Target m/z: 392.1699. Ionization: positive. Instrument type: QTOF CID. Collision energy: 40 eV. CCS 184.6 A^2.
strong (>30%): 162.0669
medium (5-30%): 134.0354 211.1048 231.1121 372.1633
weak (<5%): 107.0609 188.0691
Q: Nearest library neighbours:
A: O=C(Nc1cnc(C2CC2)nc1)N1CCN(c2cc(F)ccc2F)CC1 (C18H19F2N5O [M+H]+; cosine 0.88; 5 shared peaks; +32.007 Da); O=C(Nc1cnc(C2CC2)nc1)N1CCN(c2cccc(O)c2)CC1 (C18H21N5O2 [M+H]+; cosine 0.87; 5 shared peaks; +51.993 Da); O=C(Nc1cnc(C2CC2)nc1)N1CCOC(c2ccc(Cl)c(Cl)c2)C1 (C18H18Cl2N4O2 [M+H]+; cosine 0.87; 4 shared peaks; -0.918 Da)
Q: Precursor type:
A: [M+H]+
Q: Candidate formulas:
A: C15H26ClN5O5 (+1.0 ppm), C19H20F3N5O (+1.6 ppm), C13H25F4N5O2S (-9.9 ppm); 98 CHNOPSFCl formulas within 10 ppm
Q: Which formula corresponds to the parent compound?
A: C19H20F3N5O
Q: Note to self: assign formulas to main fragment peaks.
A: 372.1633 C19H20F2N5O+; 231.1121 C11H14F3N2+; 162.0669 C8H8N3O+; 134.0354 C6H4N3O+
Q: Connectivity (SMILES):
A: O=C(Nc1cnc(C2CC2)nc1)N1CCN(c2ccc(C(F)(F)F)cc2)CC1
Q: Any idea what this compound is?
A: N-(2-cyclopropylpyrimidin-5-yl)-4-[4-(trifluoromethyl)phenyl]piperazine-1-carboxamide
